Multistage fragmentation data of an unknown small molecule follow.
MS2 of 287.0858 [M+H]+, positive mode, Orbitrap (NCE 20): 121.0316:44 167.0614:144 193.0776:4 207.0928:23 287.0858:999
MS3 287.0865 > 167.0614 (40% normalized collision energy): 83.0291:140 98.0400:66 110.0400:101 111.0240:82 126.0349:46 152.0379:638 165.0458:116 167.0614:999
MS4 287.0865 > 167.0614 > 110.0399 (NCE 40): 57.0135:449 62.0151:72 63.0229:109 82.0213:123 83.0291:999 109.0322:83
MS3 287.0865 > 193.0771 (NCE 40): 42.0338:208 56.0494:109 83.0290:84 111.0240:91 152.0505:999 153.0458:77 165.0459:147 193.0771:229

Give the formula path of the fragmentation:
C12H16FN2O3S+ -(C4H8O2S)-> C8H8FN2O+ -(C2H3NO)-> C6H5FN+
C12H16FN2O3S+ -(C2H6O2S)-> C10H10FN2O+
{"formula": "C12H15FN2O3S", "smiles": "CC(CS(C)(=O)=O)N(C)c1nc2c(F)cccc2o1"}
